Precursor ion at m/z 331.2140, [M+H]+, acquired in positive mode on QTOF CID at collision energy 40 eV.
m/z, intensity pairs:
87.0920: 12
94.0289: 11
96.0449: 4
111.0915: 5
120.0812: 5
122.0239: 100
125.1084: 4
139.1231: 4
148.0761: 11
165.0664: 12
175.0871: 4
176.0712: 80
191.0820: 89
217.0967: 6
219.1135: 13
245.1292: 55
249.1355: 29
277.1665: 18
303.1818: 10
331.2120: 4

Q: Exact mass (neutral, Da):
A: 330.2056
Q: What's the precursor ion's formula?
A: C18H27N4O2+
Q: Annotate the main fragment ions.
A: 277.1665 C14H21N4O2+; 249.1355 C12H17N4O2+; 245.1292 C14H17N2O2+; 219.1135 C12H15N2O2+; 191.0820 C10H11N2O2+; 176.0712 C10H10NO2+; 122.0239 C6H4NO2+; 87.0920 C4H11N2+
Q: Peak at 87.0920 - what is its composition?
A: C4H11N2+
Q: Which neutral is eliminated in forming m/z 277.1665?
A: C4H6
Q: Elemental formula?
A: C18H26N4O2
Q: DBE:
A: 8
Q: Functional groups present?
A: amide, secondary amine, tertiary amine, pyridine, piperazine, pyrrolidine
Q: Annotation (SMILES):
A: O=C(c1ccnc(OC2CCC2)c1)N1CCC(N2CCNCC2)C1
